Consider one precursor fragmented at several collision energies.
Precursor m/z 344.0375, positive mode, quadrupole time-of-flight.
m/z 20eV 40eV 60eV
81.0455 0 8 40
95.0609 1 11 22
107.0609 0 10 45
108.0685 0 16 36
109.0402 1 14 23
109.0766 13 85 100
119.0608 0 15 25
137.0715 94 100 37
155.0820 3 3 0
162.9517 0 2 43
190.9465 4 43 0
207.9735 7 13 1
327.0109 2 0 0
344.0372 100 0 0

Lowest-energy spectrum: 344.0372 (C14H13Cl2FN3O2+) on top. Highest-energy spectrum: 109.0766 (C6H9N2+) on top.
Question: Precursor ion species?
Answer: [M+H]+
Question: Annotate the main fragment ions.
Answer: 207.9735 C7H5Cl2FNO+, 190.9465 C7H2Cl2FO+, 162.9517 C6H2Cl2F+, 119.0608 C7H7N2+, 109.0766 C6H9N2+, 108.0685 C6H8N2+, 107.0609 C6H7N2+, 95.0609 C5H7N2+
Question: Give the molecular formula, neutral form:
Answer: C14H12Cl2FN3O2
Question: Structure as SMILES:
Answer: O=C(NC1(c2ncc[nH]2)CCOC1)c1cc(F)c(Cl)cc1Cl
